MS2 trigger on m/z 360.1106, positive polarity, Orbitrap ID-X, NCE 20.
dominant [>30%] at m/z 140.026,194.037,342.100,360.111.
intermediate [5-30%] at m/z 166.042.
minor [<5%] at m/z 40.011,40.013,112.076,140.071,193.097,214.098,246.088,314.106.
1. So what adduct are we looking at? [M+H]+
2. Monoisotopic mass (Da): 359.1037
3. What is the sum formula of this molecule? C18H18ClN3O3
4. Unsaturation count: 11
5. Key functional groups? amide, lactam, benzene ring, aryl chloride
6. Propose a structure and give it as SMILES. O=C(NC1CCN(c2ccccc2Cl)C1=O)c1onc2c1CCCC2
7. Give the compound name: N-[1-(2-chlorophenyl)-2-oxopyrrolidin-3-yl]-4,5,6,7-tetrahydro-2,1-benzoxazole-3-carboxamide
